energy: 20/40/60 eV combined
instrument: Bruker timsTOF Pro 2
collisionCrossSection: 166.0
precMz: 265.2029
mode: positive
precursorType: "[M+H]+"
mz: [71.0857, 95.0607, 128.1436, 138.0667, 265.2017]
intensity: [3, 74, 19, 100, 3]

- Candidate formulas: C14H24N4O (+2.3 ppm), C13H29ClN2O (-4.6 ppm), C13H28O5 (+7.4 ppm), C7H21FN10 (+8.2 ppm); 6 CHNOPSFCl formulas within 10 ppm
- State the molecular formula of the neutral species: C14H24N4O
- What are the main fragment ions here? 138.0667 C6H8N3O+; 128.1436 C8H18N+; 95.0607 C5H7N2+; 71.0857 C5H11+
- Identify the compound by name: 3-cyclopropyl-1-[(1-methyl-1H-imidazol-2-yl)methyl]-3-(3-methylbutan-2-yl)urea
- Best-matching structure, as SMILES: CC(C)C(C)N(C(=O)NCc1nccn1C)C1CC1
